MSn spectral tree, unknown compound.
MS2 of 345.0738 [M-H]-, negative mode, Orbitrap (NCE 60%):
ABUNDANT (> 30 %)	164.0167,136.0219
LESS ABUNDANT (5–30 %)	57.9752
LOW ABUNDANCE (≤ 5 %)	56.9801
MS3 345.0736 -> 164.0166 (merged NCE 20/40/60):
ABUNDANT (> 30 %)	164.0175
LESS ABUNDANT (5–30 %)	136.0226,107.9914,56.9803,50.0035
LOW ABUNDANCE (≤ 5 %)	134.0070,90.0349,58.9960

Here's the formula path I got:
C17H17N2O2S2- -(C9H11NOS)-> C8H6NOS-
1. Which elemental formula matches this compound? C17H18N2O2S2
2. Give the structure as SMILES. COC(=O)c1c(NC(=S)NCc2ccccc2)sc2c1CCC2
